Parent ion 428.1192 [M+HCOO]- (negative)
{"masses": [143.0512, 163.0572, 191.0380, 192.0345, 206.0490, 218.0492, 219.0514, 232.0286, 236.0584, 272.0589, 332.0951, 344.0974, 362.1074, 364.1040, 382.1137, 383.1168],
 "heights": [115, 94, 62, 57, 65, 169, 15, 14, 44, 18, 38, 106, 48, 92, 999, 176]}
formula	C18H20ClF2N3O2
precursor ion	C19H21ClF2N3O4-
smiles	FC1(F)CCC(C(=O)Nc2cc(-c3ccc(Cl)cc3)nn2CCO)CC1
instrument	Bruker timsTOF Pro 2
collision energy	stepped 20/40/60 eV
ccs	201.9
